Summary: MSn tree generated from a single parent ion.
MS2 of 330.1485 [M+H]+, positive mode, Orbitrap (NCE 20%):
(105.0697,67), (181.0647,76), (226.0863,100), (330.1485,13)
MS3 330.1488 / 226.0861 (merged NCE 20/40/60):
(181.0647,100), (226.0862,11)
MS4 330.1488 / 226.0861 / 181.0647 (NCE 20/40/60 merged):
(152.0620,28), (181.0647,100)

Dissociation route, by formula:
C22H20NO2+, minus C8H8 gives C14H12NO2+, minus CH3NO gives C13H9O+
Question: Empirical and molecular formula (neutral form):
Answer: C22H19NO2
Question: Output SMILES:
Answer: c1cccc2c1Oc1ccccc1C2C(=O)NC(C)c1ccccc1
